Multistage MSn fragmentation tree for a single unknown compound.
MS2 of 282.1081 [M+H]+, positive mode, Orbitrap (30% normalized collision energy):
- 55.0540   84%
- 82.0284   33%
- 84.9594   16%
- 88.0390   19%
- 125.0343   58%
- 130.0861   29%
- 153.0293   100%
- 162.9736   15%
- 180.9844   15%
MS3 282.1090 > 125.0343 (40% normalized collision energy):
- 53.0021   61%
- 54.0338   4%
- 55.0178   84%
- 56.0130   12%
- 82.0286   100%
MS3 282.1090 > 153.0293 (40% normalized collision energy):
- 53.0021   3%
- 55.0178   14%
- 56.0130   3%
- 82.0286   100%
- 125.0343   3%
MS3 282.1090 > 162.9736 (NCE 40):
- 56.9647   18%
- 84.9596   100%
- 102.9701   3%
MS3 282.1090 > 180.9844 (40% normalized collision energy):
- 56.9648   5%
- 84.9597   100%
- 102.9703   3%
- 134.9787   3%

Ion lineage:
C12H16N3O5+ -(C7H11NO3)-> C5H5N2O2+
C12H16N3O5+ -(C6H11NO2)-> C6H5N2O3+
Which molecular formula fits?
C12H15N3O5
Suggested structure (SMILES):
O=C(O)CN(CC1CC1)C(=O)Cn1ccc(=O)[nH]c1=O
